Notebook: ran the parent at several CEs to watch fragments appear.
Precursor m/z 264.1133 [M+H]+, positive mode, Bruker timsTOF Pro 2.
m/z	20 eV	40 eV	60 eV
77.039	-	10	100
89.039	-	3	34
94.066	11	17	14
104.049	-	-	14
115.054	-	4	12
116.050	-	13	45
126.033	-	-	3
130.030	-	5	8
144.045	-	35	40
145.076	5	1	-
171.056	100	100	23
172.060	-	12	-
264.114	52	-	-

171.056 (C10H7N2O+) dominates at low energy and 77.039 (C6H5+) at high energy.
Q: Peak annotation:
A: 171.056 C10H7N2O+, 104.049 C7H6N+, 94.066 C6H8N+, 77.039 C6H5+
Q: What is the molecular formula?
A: C16H13N3O
Q: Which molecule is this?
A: N,3-diphenyl-1H-pyrazole-4-carboxamide
Q: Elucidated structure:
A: O=C(Nc1ccccc1)c1c[nH]nc1-c1ccccc1
